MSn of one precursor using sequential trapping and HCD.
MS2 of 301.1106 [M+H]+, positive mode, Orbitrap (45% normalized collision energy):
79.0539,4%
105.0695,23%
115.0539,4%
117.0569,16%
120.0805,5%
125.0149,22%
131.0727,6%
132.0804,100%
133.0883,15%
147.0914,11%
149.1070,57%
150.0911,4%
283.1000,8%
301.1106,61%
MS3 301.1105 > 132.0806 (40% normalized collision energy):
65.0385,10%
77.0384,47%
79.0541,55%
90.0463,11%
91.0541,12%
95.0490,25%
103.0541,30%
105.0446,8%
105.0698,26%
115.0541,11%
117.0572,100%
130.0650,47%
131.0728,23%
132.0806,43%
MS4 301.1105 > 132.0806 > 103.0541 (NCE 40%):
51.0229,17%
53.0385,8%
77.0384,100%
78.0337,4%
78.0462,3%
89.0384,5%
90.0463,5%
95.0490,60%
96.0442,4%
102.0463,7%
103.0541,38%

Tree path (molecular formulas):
C17H18ClN2O+ -(C8H8ClNO)-> C9H10N+ -(CH3N)-> C8H7+
Q: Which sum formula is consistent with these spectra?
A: C17H17ClN2O
Q: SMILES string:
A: O=C(Cc1ccc(Cl)cc1)NCc1cncc(C2CC2)c1
